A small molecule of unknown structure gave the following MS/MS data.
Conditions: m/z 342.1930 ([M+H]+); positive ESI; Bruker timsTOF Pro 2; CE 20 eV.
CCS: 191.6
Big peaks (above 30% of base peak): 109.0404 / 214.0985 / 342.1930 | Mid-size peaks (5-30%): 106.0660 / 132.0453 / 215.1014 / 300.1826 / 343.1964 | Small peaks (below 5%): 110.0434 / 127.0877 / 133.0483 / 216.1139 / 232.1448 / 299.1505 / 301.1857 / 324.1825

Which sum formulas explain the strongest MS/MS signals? 300.1826 C16H22N5O+, 214.0985 C12H12N3O+, 109.0404 C5H5N2O+. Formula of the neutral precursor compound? C18H23N5O2. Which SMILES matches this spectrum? CC(=O)N1CCN(Cc2cccc(NC(=O)c3cnn(C)c3)c2)CC1.
